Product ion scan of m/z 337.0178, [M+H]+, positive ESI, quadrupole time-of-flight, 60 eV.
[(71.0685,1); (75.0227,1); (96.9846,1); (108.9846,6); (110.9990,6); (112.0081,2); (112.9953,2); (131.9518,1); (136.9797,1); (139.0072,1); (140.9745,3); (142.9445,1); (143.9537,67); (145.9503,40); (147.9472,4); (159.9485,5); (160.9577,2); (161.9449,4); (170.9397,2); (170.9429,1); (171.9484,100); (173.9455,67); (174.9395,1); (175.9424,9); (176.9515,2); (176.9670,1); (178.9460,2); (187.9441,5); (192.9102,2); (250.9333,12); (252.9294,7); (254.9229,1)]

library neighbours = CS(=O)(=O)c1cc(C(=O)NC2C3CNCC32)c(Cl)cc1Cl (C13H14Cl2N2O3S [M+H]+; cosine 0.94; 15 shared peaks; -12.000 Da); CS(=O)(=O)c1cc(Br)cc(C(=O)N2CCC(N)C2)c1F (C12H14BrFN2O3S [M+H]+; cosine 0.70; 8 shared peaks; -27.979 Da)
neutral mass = 336.0102
candidate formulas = C12H14Cl2N2O3S (+0.9 ppm), C14H7F2N2O4P (-1.9 ppm), C9H11F3O8S (-6.4 ppm), C14H10FN2O3PS (-8.5 ppm), C8H9F5N4OS2 (-9.7 ppm); 116 CHNOPSFCl formulas within 10 ppm
formula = C12H14Cl2N2O3S
smiles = CS(=O)(=O)c1cc(C(=O)N2CCC(N)C2)c(Cl)cc1Cl
name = (3R)-1-(2,4-dichloro-5-methanesulfonylbenzoyl)pyrrolidin-3-amine
